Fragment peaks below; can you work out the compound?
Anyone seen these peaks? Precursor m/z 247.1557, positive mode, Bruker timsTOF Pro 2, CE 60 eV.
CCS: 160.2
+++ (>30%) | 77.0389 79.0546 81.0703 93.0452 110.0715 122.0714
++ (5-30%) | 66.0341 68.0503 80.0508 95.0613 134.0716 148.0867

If [M+H]+ is correct, the neutral compound is 247.1557 - 1.0073 = 246.1484 Da.
Exam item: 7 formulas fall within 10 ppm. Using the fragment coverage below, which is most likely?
C13H18N4O +1.5 ppm, 100%
C10H19FN4O2 -3.2 ppm, 46%
C11H23N2O2P -5.2 ppm, 68%
On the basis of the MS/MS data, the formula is C13H18N4O (+1.5 ppm; 7 rings and double bonds).
Annotated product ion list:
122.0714 C6H8N3+, loss of C7H11NO
110.0715 C5H8N3+, loss of C8H11NO
93.0452 C5H5N2+, loss of C8H14N2O
81.0703 C6H9+, loss of C7H10N4O
79.0546 C6H7+, loss of C7H12N4O
Correct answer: Cc1ccnc(N2CC(=O)NC3CCCCC32)n1 with formula C13H18N4O
